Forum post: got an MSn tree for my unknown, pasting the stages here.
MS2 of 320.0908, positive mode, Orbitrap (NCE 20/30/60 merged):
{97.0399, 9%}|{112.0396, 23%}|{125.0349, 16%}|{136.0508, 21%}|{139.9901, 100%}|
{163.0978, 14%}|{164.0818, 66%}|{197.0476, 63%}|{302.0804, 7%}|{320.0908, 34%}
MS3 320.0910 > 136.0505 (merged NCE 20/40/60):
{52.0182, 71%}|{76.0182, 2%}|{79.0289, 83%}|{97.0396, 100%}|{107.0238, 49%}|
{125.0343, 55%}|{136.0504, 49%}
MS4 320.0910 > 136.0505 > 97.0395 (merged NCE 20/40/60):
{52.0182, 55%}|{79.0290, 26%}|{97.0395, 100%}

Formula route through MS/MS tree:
C14H15ClN5O2+ -(C8H9ClN2O)-> C6H6N3O+ -(C2HN)-> C4H5N2O+
Q: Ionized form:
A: [M+H]+
Q: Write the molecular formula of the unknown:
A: C14H14ClN5O2
Q: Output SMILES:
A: O=C(NCCCNC(=O)c1cccnc1Cl)c1cnccn1
